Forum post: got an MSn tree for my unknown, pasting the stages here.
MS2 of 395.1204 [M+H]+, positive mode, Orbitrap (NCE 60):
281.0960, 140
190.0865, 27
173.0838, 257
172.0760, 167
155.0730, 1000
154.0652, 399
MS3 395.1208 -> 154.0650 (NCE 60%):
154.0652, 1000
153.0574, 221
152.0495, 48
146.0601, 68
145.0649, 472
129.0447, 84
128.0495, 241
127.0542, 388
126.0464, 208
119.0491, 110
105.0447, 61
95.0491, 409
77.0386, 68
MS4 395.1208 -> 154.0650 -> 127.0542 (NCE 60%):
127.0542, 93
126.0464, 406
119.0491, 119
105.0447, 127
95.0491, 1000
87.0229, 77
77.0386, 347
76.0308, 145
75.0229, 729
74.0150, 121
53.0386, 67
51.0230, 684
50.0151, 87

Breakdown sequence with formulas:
C17H23N4O3S2+ -(C6H15N3O3S2)-> C11H8N+ -(CHN)-> C10H7+
Formula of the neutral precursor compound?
C17H22N4O3S2
Which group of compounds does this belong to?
Pyrrolidines / Phenylpyrrolidines
Structure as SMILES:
Cc1cnc(NC(=O)c2cc(S(=O)(=O)N(C)C)ccc2N2CCCC2)s1
